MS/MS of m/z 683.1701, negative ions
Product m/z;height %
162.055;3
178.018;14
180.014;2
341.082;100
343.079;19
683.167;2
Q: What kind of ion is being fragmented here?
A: [2M-H]-
Q: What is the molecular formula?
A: C17H15ClN4O2
Q: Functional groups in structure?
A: amide, phenol, nitrile, benzene ring, pyridine, piperazine, aryl chloride
Q: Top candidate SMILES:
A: N#Cc1nc(N2CCN(C(=O)c3cccc(O)c3)CC2)ccc1Cl
Q: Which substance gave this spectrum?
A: 3-chloro-6-[4-(3-hydroxybenzoyl)piperazin-1-yl]pyridine-2-carbonitrile
Q: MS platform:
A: Bruker timsTOF Pro 2
Q: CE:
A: stepped 20/40/60 eV
Q: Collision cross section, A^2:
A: 259.1
